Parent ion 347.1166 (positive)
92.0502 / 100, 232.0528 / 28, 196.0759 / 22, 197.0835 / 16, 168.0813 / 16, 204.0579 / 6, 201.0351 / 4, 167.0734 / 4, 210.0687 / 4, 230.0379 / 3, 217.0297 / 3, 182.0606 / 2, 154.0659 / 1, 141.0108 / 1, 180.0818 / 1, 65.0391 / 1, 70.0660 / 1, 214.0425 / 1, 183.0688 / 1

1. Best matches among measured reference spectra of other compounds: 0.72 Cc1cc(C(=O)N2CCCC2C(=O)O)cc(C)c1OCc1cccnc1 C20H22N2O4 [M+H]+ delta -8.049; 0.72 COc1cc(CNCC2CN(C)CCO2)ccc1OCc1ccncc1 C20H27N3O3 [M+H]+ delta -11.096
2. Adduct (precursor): [M+H]+
3. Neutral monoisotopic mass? 346.1084
4. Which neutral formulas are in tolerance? C18H19ClN2O3 (+2.6 ppm), C24H14N2O (-3.7 ppm), C11H24ClN2O6P (+9.5 ppm), C16H18F4N2S (-9.7 ppm); 92 CHNOPSFCl formulas within 10 ppm
5. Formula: C18H19ClN2O3
6. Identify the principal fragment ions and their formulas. 232.0528 C13H11ClNO+, 230.0379 C13H9ClNO+, 210.0687 C11H13ClNO+, 204.0579 C12H11ClN+, 196.0759 C13H10NO+, 168.0813 C12H10N+, 167.0734 C12H9N+, 92.0502 C6H6N+
7. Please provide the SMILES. O=C(O)C1CCCN1Cc1cc(Cl)ccc1OCc1cccnc1
8. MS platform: Bruker timsTOF Pro 2
9. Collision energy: 40 eV
